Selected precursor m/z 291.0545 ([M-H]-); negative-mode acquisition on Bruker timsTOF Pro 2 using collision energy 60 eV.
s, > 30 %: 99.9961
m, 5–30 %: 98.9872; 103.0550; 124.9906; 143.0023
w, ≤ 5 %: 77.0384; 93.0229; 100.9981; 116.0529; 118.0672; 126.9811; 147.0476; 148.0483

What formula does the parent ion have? C14H12ClN2O3-. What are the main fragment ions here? 143.0023 C5H4ClN2O-; 124.9906 C5H2ClN2-; 103.0550 C8H7-; 99.9961 C4H3ClN-. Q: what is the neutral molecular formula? C14H13ClN2O3. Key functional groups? carboxylic acid; amide; benzene ring; aryl chloride. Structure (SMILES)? O=C(NC(Cc1ccccc1)C(=O)O)c1cc(Cl)c[nH]1. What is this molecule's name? (2R)-2-[(4-chloro-1H-pyrrol-2-yl)formamido]-3-phenylpropanoic acid.
